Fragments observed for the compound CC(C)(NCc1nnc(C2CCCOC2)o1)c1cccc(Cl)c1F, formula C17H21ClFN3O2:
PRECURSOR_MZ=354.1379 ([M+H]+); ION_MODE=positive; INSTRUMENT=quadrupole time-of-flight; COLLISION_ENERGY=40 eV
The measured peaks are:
High, over 30% | 155.0823; 171.0379; 184.1091
Mid, 5 to 30% | 137.0730; 143.0071
CCS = 202.8
